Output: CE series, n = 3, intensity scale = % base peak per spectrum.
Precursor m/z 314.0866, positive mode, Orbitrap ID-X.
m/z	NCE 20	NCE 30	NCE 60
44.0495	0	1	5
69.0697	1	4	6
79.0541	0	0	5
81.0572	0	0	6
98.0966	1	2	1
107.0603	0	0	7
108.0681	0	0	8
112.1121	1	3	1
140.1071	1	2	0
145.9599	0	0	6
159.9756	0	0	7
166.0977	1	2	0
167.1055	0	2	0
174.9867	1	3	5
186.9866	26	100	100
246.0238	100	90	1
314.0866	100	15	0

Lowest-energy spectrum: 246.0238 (C8H13BrN3O+) on top. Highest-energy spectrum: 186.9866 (C6H8BrN2+) on top.
1. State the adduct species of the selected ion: [M+H]+
2. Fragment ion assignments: 246.0238 C8H13BrN3O+; 186.9866 C6H8BrN2+
3. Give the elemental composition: C13H20BrN3O
4. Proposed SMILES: Cc1nn(CC(=O)N(C)C2CCCC2)c(C)c1Br
